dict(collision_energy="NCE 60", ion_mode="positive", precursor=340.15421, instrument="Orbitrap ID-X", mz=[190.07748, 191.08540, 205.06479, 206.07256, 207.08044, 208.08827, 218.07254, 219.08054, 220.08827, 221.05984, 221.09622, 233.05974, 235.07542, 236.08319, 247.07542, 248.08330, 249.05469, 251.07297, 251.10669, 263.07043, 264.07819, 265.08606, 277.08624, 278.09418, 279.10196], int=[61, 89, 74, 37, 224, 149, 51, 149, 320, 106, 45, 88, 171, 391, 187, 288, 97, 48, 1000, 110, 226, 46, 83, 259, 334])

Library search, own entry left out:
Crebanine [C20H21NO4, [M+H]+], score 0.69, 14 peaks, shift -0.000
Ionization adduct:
[M+H]+
Formulas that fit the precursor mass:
C20H21NO4 (-0.4 ppm), C8H21F4N7OS (+1.4 ppm), C15H22ClN5O2 (+2.2 ppm), C13H27ClN3O3P (-2.7 ppm), C15H21F4NO3 (+3.5 ppm); 25 CHNOPSFCl formulas within 5 ppm
Based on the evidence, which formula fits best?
C20H21NO4
What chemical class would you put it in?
Alkaloids and derivatives / Aporphines
What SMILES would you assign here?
COc1cc2c(cc1OC)-c1c3c(cc4c1C(C2)N(C)CC4)OCO3
Compound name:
L-dicentrine
What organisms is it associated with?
Stephania pierrei, Stephania abyssinica and 25 more
